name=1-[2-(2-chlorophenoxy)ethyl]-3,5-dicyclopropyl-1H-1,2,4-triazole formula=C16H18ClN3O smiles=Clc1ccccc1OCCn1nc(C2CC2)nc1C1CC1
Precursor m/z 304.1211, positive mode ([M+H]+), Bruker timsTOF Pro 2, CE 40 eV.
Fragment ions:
68.0510[25]
91.0552[65] <C7H7+>
95.0613[21]
120.0575[32]
122.0724[69]
123.0789[35] <C8H11O+>
134.0719[43] <C7H8N3+>
148.0879[121]
149.0954[41]
150.1031[303] <C8H12N3+>
155.0266[35] <C8H8ClO+>
162.1034[999] <C9H12N3+>
176.1187[278] <C10H14N3+>
304.1220[46] <C16H19ClN3O+>
